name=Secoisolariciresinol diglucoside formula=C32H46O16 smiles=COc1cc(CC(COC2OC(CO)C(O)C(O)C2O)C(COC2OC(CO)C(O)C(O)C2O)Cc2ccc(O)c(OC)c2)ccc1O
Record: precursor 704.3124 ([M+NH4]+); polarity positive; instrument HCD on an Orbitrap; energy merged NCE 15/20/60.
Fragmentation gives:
85.0281[44],94.0411[44],103.0541[68],105.0698[51],121.0646[28],122.0360[58],131.0491[98],133.0647[135],135.0804[73],137.0596[999],145.0649[48],151.0752[45],163.0753[171],171.0806[30],175.0756[22],189.0907[42],203.1065[26],295.1331[141],327.1591[404],345.1695[218]
